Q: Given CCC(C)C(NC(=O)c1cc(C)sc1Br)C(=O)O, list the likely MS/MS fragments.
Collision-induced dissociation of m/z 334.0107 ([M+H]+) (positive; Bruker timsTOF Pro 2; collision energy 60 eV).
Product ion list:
# strong [>30%]
96.0034 [C5H4S+] 130.9499 174.9216 [C5H4BrS+] 202.9165 [C6H4BrOS+]
# medium [5-30%]
69.9876 94.9956 [C5H3S+] 122.8904
# weak [<5%]
68.9808 70.9962
CCS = 234.9
